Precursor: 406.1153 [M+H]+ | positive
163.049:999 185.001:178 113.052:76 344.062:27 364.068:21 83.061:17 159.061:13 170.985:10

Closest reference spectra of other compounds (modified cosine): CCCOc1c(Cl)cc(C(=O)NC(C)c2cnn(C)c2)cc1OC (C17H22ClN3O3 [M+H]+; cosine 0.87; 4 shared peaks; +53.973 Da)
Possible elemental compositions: C17H19ClF3N3O3 (+3.3 ppm), C18H25Cl2NO5 (-7.3 ppm), C18H22F3NO2S2 (+8.9 ppm), C10H18F3N7O5S (+9.4 ppm); 174 CHNOPSFCl formulas within 10 ppm
What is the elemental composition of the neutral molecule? C17H19ClF3N3O3
Assign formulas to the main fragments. 185.001 C8H6ClO3+; 163.049 C6H6F3N2+
Structure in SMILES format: COc1cc(C(=O)NC(c2cnn(C)c2)C(F)(F)F)cc(Cl)c1OC(C)C
Instrument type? Bruker timsTOF Pro 2
Energy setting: 40 eV
CCS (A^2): 202.9
